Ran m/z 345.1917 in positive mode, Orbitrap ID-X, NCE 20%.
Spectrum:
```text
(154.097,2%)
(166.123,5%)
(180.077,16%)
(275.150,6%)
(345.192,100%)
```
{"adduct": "[M+H]+", "neutral_mass": "344.1848", "candidate_formulas": "C15H28ClF3N2O (+0.6 ppm), C18H24N4O3 (-1.2 ppm), C17H32Cl2F2 (-1.4 ppm), C15H25FN4O4 (-4.5 ppm), C11H29FN6OS2 (+4.6 ppm); 23 CHNOPSFCl formulas within 5 ppm", "formula": "C18H24N4O3", "fragments": "275.150 C14H19N4O2+, 180.077 C8H10N3O2+, 166.123 C10H16NO+", "groups": "urea; benzene ring; pyrazole", "smiles": "CCCCOc1ccc(NC(=O)Nc2cnn(C3CCOC3)c2)cc1"}
